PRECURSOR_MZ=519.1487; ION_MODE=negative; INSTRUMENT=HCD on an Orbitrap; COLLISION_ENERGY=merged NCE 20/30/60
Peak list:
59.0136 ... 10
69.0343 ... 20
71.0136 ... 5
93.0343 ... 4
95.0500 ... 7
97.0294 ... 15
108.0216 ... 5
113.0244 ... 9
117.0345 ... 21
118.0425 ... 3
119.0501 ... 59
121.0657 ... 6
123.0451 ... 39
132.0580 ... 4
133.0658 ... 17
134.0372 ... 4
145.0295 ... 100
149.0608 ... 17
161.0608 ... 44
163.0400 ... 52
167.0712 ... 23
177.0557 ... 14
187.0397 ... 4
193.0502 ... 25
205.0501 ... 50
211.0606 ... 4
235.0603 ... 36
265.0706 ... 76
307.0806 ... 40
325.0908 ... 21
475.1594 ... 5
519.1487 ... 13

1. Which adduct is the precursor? [M-H]-
2. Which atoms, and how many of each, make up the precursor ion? C25H27O12-
3. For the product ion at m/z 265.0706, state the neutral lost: C12H14O6
4. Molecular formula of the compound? C25H28O12
5. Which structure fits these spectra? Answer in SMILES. c1cc(O)ccc1C=CC(=O)OCC1OC(OC2OC=C(C(=O)O)C3CC(O)C(=C)C23)C(O)C(O)C1O
